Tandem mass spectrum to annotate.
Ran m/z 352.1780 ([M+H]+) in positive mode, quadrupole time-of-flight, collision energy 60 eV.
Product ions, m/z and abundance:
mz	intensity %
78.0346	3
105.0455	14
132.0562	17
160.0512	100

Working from [M+H]+: M = 352.1780 - 1.0073 = 351.1707 Da.
Taking C19H21N5O2 from the 37 candidates at 10 ppm (+3.4 ppm error, RDBE 12).
Top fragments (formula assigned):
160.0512 C8H6N3O+, loss of C11H16N2O
132.0562 C7H6N3+, loss of C12H16N2O2
78.0346 C5H4N+, loss of C14H18N4O2
Everything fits O(c1ncccc1C)C1CCN(C(=O)c2cnn3ccc(C)nc23)CC1, a C19H21N5O2 molecule.
